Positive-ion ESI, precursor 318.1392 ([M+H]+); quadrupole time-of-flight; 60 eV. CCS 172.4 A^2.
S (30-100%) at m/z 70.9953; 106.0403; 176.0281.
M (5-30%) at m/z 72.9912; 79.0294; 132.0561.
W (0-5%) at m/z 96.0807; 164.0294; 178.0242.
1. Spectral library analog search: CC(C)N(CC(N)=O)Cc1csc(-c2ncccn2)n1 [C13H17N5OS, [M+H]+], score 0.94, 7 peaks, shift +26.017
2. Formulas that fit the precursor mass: C10H22F2N3O4P (+1.0 ppm), C12H26ClFNO3P (-1.1 ppm), C13H24N3O2PS (-2.4 ppm), C15H19N5OS (+2.8 ppm), C14H24ClN3OS (-3.0 ppm); 39 CHNOPSFCl formulas within 10 ppm
3. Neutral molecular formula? C15H19N5OS
4. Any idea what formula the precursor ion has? C15H20N5OS+
5. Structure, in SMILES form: s1cc(CN(CC(N)=O)C2CCCC2)nc1-c1ncccn1
